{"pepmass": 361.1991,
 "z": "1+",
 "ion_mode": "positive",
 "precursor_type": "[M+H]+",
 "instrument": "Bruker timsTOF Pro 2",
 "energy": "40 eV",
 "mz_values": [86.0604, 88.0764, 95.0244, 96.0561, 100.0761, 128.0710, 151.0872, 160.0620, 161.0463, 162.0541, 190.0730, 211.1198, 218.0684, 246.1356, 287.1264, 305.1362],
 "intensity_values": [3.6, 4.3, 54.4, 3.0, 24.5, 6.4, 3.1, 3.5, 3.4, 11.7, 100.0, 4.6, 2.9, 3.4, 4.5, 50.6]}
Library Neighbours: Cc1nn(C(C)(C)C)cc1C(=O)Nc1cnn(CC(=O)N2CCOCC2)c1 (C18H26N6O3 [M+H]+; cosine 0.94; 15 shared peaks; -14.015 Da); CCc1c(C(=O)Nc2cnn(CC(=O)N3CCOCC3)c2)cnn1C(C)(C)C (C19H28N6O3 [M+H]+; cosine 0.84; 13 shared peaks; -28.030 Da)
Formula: C17H24N6O3
Smiles: CC(C)(C)n1cc(C(=O)Nc2cnn(CC(=O)N3CCOCC3)c2)cn1
